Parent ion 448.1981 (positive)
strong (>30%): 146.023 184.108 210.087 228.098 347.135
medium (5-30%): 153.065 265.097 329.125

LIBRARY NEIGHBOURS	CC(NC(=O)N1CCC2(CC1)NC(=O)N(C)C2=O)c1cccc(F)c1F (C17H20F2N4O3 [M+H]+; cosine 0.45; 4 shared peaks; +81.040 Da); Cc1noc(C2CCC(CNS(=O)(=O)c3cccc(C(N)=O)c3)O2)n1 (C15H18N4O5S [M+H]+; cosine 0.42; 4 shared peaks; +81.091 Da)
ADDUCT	[M+H]+
CANDIDATE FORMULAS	C23H33Cl2F2NO (+0.2 ppm), C24H25N5O4 (+0.4 ppm), C18H31Cl2N7O2 (-1.8 ppm); 79 CHNOPSFCl formulas within 5 ppm
FORMULA	C24H25N5O4
FRAGMENTS	210.087 C9H12N3O3+, 184.108 C8H14N3O2+, 146.023 C8H4NO2+
SMILES	CN1C(=O)NC2(CCN(C(=O)Nc3cccc(C(=O)N4CCc5ccccc54)c3)CC2)C1=O
INSTRUMENT	Orbitrap ID-X
COLLISION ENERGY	30% (normalized)
